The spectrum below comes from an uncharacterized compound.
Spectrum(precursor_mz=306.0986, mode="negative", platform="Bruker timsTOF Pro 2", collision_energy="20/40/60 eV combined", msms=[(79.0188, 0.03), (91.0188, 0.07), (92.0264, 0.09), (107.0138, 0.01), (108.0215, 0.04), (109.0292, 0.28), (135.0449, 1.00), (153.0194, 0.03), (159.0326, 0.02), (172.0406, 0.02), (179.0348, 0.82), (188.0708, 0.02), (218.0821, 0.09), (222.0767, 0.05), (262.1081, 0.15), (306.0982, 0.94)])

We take [M-H]-, so the intact neutral weighs 306.0986 + 1.0073 = 307.1059 Da.
The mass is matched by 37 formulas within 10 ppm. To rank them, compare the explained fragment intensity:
C15H17NO6 +0.9 ppm, 99%
C9H18N5O5P +4.3 ppm, 95%
C13H19F2NO3S +1.6 ppm, 93%
C11H13N7O4 +9.7 ppm, 90%
C13H16F3NO4 +8.9 ppm, 89%
The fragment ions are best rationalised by C15H17NO6 (delta +0.9 ppm, RDBE 8).
Here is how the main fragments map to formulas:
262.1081 C14H16NO4-, loss of carbon dioxide (CO2)
218.0821 C12H12NO3-, loss of C3H4O3
179.0348 C9H7O4-, loss of C6H9NO2
135.0449 C8H7O2-, loss of C7H9NO4
109.0292 C6H5O2-, loss of C9H11NO4
Verdict: O=C(O)CC1CN(C(=O)c2cccc3c2OCCO3)CCO1 (formula C15H17NO6).
A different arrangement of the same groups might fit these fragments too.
